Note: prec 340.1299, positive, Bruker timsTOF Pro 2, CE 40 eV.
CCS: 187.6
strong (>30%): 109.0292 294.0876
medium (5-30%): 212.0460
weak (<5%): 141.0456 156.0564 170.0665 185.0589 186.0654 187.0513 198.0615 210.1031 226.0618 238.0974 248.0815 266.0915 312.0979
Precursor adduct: [M+H]+
Give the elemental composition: C18H17N3O4
Determine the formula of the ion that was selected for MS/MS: C18H18N3O4+
Write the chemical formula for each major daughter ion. 294.0876 C16H12N3O3+; 226.0618 C12H8N3O2+; 212.0460 C11H6N3O2+; 187.0513 C10H7N2O2+; 109.0292 C6H5O2+
How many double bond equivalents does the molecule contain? 12
What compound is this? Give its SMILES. CCOC(=O)c1ccn(-c2cccc(NC(=O)c3ccoc3C)c2)n1
